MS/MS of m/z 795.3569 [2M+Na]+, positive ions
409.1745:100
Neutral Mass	386.1842
Formula	C21H26N2O5
Fragments	409.1745 C21H26N2NaO5+
Instrument	Bruker timsTOF Pro 2
Collision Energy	stepped 20/40/60 eV
Ccs	265.0
